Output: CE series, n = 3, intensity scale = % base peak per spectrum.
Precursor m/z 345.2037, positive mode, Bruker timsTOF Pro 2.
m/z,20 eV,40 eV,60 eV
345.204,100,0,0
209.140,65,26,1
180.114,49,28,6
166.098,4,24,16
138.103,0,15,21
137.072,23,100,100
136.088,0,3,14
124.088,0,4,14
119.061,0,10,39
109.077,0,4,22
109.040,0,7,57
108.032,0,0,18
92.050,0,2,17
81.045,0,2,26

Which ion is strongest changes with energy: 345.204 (C17H25N6O2+) at the low end, 137.072 (C7H9N2O+) at the high end.
How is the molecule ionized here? [M+H]+. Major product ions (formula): 209.140 C10H17N4O+; 180.114 C9H14N3O+; 166.098 C8H12N3O+; 138.103 C7H12N3+; 137.072 C7H9N2O+; 136.088 C7H10N3+; 124.088 C6H10N3+; 119.061 C7H7N2+. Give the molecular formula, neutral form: C17H24N6O2. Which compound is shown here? N,N-dimethyl-4-[4-(5-propyl-1H-pyrazole-4-carbonyl)morpholin-2-yl]pyrimidin-2-amine. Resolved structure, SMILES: CCCc1[nH]ncc1C(=O)N1CCOC(c2ccnc(N(C)C)n2)C1.
